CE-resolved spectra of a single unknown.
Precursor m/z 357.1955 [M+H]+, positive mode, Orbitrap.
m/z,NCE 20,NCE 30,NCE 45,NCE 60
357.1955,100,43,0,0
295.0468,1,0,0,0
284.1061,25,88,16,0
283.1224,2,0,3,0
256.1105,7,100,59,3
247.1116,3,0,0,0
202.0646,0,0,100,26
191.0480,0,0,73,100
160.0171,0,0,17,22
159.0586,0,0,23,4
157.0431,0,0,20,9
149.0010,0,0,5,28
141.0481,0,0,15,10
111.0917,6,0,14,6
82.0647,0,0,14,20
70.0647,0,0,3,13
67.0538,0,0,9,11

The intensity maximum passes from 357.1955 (C16H29N4O3S+) at low energy to 191.0480 (C6H11N2O3S+) at high energy.
Label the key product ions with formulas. 284.1061 C12H18N3O3S+; 256.1105 C11H18N3O2S+; 202.0646 C7H12N3O2S+; 191.0480 C6H11N2O3S+; 160.0171 C4H6N3O2S+; 157.0431 C6H9N2OS+; 111.0917 C6H11N2+; 82.0647 C5H8N+. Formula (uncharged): C16H28N4O3S. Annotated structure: CCC(C)NC(=O)C1CCN(S(=O)(=O)c2cn(C(C)C)cn2)CC1. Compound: N-(BUTAN-2-YL)-1-{[1-(PROPAN-2-YL)-1H-IMIDAZOL-4-YL]SULFONYL}PIPERIDINE-4-CARBOXAMIDE.
